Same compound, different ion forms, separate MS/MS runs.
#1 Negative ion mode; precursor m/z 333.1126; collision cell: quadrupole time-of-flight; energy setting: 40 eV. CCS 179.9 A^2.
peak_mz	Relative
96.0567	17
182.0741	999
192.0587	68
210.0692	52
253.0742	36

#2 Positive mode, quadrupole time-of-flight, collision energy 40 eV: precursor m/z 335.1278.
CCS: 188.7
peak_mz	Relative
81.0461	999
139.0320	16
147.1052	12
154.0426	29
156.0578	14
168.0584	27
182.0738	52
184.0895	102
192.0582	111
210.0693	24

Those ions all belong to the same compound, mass 334.1199 from 333.1126 as [M-H]-; 334.1205 from 335.1278 as [M+H]+.
1. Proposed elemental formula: C16H19ClN4O2
2. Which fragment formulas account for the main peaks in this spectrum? from the [M+H]+ precursor, 192.0582 C11H11ClN+, 184.0895 C10H15ClN+, 182.0738 C10H13ClN+, 81.0461 C4H5N2+
3. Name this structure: N'-(3-chloro-2,6-diethylphenyl)-N-[(1H-pyrazol-3-yl)methyl]ethanediamide
4. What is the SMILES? CCc1ccc(Cl)c(CC)c1NC(=O)C(=O)NCc1cc[nH]n1
